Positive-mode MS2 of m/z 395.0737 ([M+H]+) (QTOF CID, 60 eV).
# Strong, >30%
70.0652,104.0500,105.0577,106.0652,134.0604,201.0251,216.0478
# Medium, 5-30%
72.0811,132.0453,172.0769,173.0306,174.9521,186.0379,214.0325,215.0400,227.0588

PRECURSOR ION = C17H19N2O5S2+
DIAGNOSTIC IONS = 70.0652 = pyrrolinium (proline/pyrrolidine immonium)
FORMULA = C17H18N2O5S2
RDBE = 10
SMILES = Cc1cccc(C(=O)N2CCCC2)c1NS(=O)(=O)c1csc(C(=O)O)c1
